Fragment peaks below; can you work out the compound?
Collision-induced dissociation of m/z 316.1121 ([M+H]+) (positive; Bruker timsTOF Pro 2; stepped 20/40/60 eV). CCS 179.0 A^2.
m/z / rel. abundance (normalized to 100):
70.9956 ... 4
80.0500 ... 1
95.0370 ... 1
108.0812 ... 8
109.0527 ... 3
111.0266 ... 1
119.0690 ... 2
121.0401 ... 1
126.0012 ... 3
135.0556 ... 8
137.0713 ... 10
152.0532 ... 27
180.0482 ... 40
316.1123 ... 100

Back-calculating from [M+H]+, 316.1121 - 1.0073 yields a neutral mass of 315.1048 Da.
Tolerance 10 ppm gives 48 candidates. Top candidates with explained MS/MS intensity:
C13H18FN3O3S -1.5 ppm, 96%
C16H17N3O2S +2.1 ppm, 96%
C9H14FN9OS +7.0 ppm, 95%
Fragment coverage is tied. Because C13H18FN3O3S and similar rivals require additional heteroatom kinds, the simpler C16H17N3O2S is chosen (+2.1 ppm; RDBE 10).
Which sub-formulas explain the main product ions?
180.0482 C9H10NOS+, loss of C7H8N2O
152.0532 C8H10NS+, loss of C8H8N2O2
137.0713 C7H9N2O+, loss of C9H9NOS
135.0556 C7H7N2O+, loss of C9H11NOS
109.0527 C6H7NO+, loss of C10H11N2OS
On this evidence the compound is 2-(cyclopropylmethyl)-4-methyl-5-{2H,3H,4H-pyrido[4,3-b][1,4]oxazine-4-carbonyl}-1,3-thiazole (C16H17N3O2S), SMILES Cc1nc(CC2CC2)sc1C(=O)N1CCOc2ccncc21.
